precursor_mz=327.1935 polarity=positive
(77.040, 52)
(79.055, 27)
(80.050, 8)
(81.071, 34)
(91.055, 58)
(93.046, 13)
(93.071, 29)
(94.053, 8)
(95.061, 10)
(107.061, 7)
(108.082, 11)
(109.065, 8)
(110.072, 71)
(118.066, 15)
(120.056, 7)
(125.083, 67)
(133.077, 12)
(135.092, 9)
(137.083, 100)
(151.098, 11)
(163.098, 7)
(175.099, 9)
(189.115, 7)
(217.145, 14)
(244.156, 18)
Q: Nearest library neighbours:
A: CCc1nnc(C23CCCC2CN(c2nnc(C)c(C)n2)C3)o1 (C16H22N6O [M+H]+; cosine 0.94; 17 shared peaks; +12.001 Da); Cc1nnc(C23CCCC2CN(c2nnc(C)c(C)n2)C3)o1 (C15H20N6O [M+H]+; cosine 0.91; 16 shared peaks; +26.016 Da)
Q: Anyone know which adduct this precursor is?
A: [M+H]+
Q: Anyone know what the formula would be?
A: C17H22N6O
Q: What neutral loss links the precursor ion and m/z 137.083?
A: C11H14N2O
Q: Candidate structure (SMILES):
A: Cc1nnc(N2CC3CCCC3(c3nnc(C4CC4)o3)C2)nc1C
Q: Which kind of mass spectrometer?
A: Bruker timsTOF Pro 2
Q: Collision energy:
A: 60 eV
Q: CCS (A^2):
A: 180.4
